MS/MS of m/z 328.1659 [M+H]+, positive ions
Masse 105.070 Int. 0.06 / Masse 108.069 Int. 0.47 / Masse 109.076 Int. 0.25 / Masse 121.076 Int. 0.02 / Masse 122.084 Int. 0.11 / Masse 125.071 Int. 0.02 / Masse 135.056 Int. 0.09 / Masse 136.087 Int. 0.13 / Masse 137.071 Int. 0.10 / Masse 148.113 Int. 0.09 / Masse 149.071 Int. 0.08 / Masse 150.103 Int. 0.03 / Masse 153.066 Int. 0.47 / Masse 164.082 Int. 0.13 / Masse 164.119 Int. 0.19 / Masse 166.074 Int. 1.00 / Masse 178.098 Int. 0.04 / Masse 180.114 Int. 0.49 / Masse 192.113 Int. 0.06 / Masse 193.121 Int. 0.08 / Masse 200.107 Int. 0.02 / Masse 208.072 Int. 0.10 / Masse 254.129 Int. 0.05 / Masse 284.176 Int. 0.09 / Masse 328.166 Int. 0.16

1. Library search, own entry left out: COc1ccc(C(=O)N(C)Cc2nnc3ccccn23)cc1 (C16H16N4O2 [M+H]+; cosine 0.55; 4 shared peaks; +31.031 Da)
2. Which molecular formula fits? C18H21N3O3
3. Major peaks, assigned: 180.114 C9H14N3O+; 109.076 C6H9N2+; 108.069 C6H8N2+
4. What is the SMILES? CCN(C(=O)c1cnc2n1CCC2)C(Cc1ccccc1)C(=O)O
5. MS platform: Bruker timsTOF Pro 2
6. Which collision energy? 40 eV
7. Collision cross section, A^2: 174.9
